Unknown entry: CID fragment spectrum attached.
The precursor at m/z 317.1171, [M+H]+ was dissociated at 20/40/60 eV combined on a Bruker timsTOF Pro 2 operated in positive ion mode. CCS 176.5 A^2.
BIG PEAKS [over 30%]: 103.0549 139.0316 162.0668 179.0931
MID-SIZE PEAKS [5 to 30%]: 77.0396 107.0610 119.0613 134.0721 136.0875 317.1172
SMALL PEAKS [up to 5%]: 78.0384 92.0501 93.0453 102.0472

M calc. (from [M+H]+): 317.1171 - 1.0073 = 316.1098 Da
Formula: C16H17ClN4O, +2.3 ppm, RDBE 10 (one of 61 candidates at 10 ppm).
Can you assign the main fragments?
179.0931 C8H11N4O+, loss of C8H7Cl
162.0668 C8H8N3O+, loss of C8H10ClN
139.0316 C8H8Cl+, loss of C8H10N4O
119.0613 C7H7N2+, loss of C9H11ClN2O
103.0549 C8H7+, loss of C8H11ClN4O
Spectrum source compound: C1Cc2nccnc2CN1C(=O)NC(C)c1cccc(Cl)c1, C16H17ClN4O.
